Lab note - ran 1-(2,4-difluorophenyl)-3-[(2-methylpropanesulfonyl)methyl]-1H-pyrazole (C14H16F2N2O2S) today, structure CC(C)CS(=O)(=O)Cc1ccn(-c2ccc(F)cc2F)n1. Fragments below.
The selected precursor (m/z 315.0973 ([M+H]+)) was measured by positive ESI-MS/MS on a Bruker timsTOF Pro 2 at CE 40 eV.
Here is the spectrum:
strong (>30%): 193.058
medium (5-30%): 166.047 153.039 140.031 173.052
weak (<5%): 164.033 146.041 152.031
